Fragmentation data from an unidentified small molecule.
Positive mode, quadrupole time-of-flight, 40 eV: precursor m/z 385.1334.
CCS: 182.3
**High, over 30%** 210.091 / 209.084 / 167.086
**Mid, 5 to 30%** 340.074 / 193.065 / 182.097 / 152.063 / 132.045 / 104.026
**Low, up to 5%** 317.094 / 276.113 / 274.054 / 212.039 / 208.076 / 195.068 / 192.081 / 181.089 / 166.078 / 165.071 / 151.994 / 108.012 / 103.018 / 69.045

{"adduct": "[M+H]+", "neutral_losses": "C2H7N (dimethylamine or ethylamine) to 340.074", "formula": "C19H20N4O3S", "groups": "amide, sulfonamide, benzene ring, imidazole", "smiles": "CN(C)S(=O)(=O)c1ccc(C(=O)Nc2cccc(Cn3ccnc3)c2)cc1"}
